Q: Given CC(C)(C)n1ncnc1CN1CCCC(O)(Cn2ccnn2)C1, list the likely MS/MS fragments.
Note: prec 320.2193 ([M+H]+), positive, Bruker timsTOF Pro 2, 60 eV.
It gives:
70.0661/9; 80.0503/18; 81.0581/11; 82.0409/66; 82.0662/11; 83.0485/10; 84.0818/16; 94.0660/28; 96.0818/100; 98.0607/47; 98.0975/10; 108.0815/26; 109.0889/11; 110.0971/44; 111.0673/9; 112.0766/20; 125.0832/12; 126.0921/41; 177.1142/29; 195.1240/8
Collision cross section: 172.2
